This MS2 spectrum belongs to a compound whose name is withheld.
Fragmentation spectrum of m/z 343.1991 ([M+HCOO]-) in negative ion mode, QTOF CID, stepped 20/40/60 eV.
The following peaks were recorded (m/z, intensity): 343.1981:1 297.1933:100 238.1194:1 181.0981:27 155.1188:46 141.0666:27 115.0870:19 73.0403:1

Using [M+HCOO]-, the arithmetic 343.1991 - 44.9982 gives 298.2009 Da for M.
9 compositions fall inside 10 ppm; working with C14H26N4O3 (+1.4 ppm; RDBE 4).
The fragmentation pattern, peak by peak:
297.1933 C14H25N4O3-, loss of formic acid from the adduct (CH2O2)
181.0981 C9H13N2O2-, loss of C6H14N2O3
155.1188 C8H15N2O-, loss of C7H12N2O4
141.0666 C6H9N2O2-, loss of C9H18N2O3
115.0870 C5H11N2O-, loss of C10H16N2O4
Possible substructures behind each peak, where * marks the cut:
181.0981 *C(=O)NCC(=O)NC1CCCCC1
155.1188 *NCC(=O)NC1CCCCC1
141.0666 *C(=O)NCC(=O)NC(C)C
115.0870 *NCC(=O)NC(C)C
It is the C14H26N4O3 compound drawn as CC(C)NC(=O)CNC(=O)NCC(=O)NC1CCCCC1.
